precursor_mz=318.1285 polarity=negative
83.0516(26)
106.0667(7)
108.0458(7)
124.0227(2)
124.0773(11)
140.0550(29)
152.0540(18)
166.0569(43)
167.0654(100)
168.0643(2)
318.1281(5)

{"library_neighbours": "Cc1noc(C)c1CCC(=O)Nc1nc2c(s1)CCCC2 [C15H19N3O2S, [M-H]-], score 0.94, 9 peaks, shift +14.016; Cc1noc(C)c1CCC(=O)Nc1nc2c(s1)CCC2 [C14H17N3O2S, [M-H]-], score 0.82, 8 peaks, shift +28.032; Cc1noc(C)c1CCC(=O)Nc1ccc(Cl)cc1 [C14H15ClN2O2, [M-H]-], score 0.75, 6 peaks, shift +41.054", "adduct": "[M-H]-", "candidate_formulas": "C16H21N3O2S (+1.0 ppm), C9H21N9S2 (-1.1 ppm), C15H23ClFNO3 (+2.3 ppm), C12H21N3O7 (-6.8 ppm), C13H22ClF4NO (+9.9 ppm); 41 CHNOPSFCl formulas within 10 ppm", "formula": "C16H21N3O2S", "smiles": "C(Cc1c(C)noc1C)C(=O)Nc1nc2c(s1)CC(C)CC2", "instrument": "Bruker timsTOF Pro 2", "collision_energy": "40 eV", "ccs": "183.3"}
